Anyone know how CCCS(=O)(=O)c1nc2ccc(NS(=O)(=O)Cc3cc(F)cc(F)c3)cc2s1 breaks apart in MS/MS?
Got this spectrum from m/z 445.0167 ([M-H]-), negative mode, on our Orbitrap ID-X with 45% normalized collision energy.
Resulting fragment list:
```text
57.9752 9
107.0168 5 C3H7O2S-
113.0204 6 C6H3F2-
147.0019 43 C7H3N2S-
148.0097 7
157.0104 4
188.9824 3 C7H3F2O2S-
254.0190 100 C10H10N2O2S2-
255.0268 13 C10H11N2O2S2-
274.0382 2
```
